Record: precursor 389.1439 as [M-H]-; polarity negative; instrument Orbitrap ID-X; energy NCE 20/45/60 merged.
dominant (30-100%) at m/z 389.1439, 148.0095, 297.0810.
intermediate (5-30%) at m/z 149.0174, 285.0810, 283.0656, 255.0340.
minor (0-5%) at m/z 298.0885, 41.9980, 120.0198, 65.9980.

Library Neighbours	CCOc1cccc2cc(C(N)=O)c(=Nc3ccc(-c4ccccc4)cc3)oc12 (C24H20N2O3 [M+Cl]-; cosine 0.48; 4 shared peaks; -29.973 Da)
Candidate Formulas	C12H20F2N10OS (+0.4 ppm), C22H22N4OS (-0.7 ppm), C14H26N6O3S2 (+1.0 ppm), C17H26O10 (-3.6 ppm), C10H25F2N8O2PS (-3.9 ppm); 62 CHNOPSFCl formulas within 5 ppm
Formula	C22H22N4OS
Fragments	298.0885 C15H14N4OS-; 297.0810 C15H13N4OS-; 285.0810 C14H13N4OS-; 283.0656 C14H11N4OS-; 255.0340 C12H7N4OS-
Diagnostic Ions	41.9980 = cyanate
Rdbe	14
Smiles	CCCc1[nH]n(-c2nc3ccccc3s2)c(=O)c1C=NCCc1ccccc1
